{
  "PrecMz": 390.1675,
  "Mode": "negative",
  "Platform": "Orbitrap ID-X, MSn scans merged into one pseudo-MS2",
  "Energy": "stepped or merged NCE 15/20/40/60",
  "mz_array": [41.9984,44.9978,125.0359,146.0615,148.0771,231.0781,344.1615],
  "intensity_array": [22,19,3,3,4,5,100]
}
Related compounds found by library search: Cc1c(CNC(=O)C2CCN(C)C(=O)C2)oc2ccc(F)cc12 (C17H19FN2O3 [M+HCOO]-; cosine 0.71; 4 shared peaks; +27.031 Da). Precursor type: [M+HCOO]-. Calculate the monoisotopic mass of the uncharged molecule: 345.1689. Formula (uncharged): C18H23N3O4. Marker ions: 41.9984 = cyanate. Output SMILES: Oc1ccc2c(c1)CN(C(=O)CN1C(=O)NC(CC)(CC)C1=O)CC2.
